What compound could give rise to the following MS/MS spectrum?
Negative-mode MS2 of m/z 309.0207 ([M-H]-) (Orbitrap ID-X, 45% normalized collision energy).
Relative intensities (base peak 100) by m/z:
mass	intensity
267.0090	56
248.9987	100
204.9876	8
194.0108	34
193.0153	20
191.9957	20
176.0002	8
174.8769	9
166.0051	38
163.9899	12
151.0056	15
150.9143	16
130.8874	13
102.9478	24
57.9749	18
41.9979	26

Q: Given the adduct [M-H]-, what is the neutral mass? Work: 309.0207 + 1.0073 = 310.0280 Da.
Formula: C12H11ClN4O2S, -3.7 ppm, RDBE 9 (one of 47 candidates at 5 ppm).
Consistent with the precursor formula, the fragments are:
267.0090 C10H8ClN4OS-, loss of ketene (C2H2O)
248.9987 C10H6ClN4S-, loss of C2H4O2
41.9979 CNO-, loss of C11H10ClN3OS; cyanate
Each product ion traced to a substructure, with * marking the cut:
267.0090 *Nc1ccc(Cl)cc1-c1n[nH]c(SC)nc1=O
So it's CSc1nc(=O)c(-c2cc(Cl)ccc2NC(C)=O)n[nH]1, which fits C12H11ClN4O2S.
